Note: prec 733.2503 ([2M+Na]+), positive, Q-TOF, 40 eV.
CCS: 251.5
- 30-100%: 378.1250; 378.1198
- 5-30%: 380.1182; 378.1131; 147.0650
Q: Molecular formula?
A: C14H21N5O4S
Q: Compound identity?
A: N-{[(2R,5S)-5-(3-methyl-1,2,4-oxadiazol-5-yl)oxolan-2-yl]methyl}-2-(propan-2-yl)-1H-imidazole-4-sulfonamide
Q: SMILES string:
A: o1nc(C)nc1C1CCC(CNS(=O)(=O)c2c[nH]c(C(C)C)n2)O1
